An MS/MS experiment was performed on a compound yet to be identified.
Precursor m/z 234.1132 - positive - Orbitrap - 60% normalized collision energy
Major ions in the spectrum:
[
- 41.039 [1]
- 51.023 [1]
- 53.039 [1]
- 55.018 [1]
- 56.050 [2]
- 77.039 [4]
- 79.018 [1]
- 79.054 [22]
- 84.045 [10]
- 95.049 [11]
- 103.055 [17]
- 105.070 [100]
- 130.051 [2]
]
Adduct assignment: [M+H]+. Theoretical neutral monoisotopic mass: 233.1052. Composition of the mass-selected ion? C13H16NO3+. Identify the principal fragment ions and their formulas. 105.070 C8H9+, 103.055 C8H7+, 95.049 C6H7O+, 84.045 C4H6NO+, 79.054 C6H7+. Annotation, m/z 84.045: C4H6NO+. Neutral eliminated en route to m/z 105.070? C5H7NO3. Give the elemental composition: C13H15NO3. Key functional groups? carboxylic acid, lactam, benzene ring. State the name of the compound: 5-oxo-1-(1-phenylethyl)pyrrolidine-3-carboxylic acid. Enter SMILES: CC(c1ccccc1)N1CC(C(=O)O)CC1=O.
